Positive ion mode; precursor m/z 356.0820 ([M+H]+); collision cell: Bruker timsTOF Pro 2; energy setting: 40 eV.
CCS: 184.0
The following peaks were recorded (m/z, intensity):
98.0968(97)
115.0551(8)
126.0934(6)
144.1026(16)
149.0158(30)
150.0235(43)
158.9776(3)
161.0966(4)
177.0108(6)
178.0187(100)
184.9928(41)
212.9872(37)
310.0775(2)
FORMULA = C17H19Cl2NO3
SMILES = c1c(Cl)cc(Cl)cc1C1CC1C(=O)N1CCCC(C)(C(=O)O)C1
